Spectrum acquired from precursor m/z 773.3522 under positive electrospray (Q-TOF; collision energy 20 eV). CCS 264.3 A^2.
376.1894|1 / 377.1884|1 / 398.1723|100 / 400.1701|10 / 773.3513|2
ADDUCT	[2M+Na]+
FORMULA	C16H29N3O5S
